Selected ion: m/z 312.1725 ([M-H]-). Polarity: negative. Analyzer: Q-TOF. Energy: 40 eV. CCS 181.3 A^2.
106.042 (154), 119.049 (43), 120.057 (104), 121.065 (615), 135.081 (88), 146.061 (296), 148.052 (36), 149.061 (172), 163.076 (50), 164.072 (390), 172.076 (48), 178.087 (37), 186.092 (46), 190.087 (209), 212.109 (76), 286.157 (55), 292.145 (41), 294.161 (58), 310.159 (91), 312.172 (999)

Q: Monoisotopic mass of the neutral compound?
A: 313.1790
Q: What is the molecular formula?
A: C18H23N3O2
Q: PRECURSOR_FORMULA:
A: C18H22N3O2-
Q: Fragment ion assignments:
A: 164.072 C9H10NO2-; 146.061 C9H8NO-; 121.065 C8H9O-
Q: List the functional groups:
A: amide; phenol; benzene ring; piperidine; pyrazole
Q: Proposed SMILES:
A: CCc1ccc(C(=O)N2CCC(c3ccnn3C)CC2)c(O)c1
